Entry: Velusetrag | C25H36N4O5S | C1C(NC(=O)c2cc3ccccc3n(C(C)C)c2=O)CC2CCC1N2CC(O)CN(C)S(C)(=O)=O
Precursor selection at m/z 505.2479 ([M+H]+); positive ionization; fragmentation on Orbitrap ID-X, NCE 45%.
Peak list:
323.1750 / 23; 275.1421 / 100 C12H23N2O3S+; 249.1266 / 10 C10H21N2O3S+; 232.0964 / 45; 231.1124 / 15; 214.0860 / 32 C13H12NO2+; 213.1019 / 13; 190.0492 / 9; 189.0656 / 10 C10H9N2O2+; 183.0795 / 12 C5H15N2O3S+; 172.0393 / 8 C10H6NO2+; 171.0551 / 9 C10H7N2O+; 166.0529 / 8 C5H12NO3S+; 124.1118 / 11 C8H14N+; 122.0267 / 43 C3H8NO2S+; 93.0696 / 26 C7H9+
